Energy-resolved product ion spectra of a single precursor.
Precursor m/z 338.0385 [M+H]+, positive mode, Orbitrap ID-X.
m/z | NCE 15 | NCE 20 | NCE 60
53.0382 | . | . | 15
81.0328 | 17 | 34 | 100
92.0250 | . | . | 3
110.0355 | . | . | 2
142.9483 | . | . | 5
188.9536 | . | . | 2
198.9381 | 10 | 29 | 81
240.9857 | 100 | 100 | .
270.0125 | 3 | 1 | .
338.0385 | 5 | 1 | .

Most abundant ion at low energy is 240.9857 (C10H10BrO2+); at high energy it is 81.0328 (C5H5O+).
fragments	240.9857 C10H10BrO2+, 198.9381 C7H4BrO2+, 81.0328 C5H5O+, 53.0382 C4H5+
formula	C15H16BrNO3
smiles	CC(C)Oc1ccc(C(=O)NCc2ccco2)cc1Br
name	3-bromo-N-(2-furylmethyl)-4-isopropoxybenzamide
